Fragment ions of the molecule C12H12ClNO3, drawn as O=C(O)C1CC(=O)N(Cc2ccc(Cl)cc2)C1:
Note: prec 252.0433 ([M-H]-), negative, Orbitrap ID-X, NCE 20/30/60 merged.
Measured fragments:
low at m/z 67.967.
mid at m/z 135.996 [C7H3ClN-] 138.012 [C7H5ClN-] 166.006 [C8H5ClNO-] 222.033 [C11H9ClNO2-].
high at m/z 208.053 [C11H11ClNO-] 252.043 [C12H11ClNO3-].
